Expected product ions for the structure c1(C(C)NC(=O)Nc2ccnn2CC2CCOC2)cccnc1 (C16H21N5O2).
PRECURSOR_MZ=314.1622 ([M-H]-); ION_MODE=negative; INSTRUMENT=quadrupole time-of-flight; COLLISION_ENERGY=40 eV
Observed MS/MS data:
81.034 : 30
82.042 : 100 "C3H4N3-"
94.041 : 4 "C4H4N3-"
132.056 : 4 "C7H6N3-"
134.072 : 3 "C7H8N3-"
136.088 : 50 "C7H10N3-"
148.087 : 7 "C8H10N3-"
166.098 : 10 "C8H12N3O-"
